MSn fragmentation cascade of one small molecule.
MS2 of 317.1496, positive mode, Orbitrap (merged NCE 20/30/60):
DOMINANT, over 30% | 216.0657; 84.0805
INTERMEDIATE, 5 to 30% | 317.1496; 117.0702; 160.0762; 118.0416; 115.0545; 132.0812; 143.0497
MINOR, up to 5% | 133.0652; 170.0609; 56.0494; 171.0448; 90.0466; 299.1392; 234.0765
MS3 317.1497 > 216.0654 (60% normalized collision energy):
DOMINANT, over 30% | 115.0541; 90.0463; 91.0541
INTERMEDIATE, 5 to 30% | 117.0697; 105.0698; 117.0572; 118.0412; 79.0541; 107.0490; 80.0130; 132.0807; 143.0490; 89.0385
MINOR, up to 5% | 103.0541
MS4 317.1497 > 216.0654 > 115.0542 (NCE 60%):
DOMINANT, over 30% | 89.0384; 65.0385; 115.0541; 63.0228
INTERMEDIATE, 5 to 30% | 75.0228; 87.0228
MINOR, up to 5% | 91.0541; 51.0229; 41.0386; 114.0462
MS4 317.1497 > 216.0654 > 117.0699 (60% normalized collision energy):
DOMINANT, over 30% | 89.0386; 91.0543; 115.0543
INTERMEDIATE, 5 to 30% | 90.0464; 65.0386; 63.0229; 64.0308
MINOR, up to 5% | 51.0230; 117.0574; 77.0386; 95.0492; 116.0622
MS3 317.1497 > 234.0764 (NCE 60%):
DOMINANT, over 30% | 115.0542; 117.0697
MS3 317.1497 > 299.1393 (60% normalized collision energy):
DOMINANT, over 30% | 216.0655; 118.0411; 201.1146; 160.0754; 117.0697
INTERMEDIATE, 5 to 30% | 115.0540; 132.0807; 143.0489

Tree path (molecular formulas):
C17H21N2O4+ -(C5H11NO)-> C12H10NO3+ -(C3H3NO3)-> C9H7+
C17H21N2O4+ -(C5H11NO)-> C12H10NO3+ -(C3HNO3)-> C9H9+
C17H21N2O4+ -(H2O)-> C17H19N2O3+
Question: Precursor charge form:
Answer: [M+H]+
Question: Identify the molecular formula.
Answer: C17H20N2O4
Question: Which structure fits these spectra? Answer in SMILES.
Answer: O=C1CC(Cc2ccc(C(=O)N3CCCC3CO)cc2)C(=O)N1
Question: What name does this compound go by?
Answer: 3-({4-[(2R)-2-(hydroxymethyl)pyrrolidine-1-carbonyl]phenyl}methyl)pyrrolidine-2,5-dione
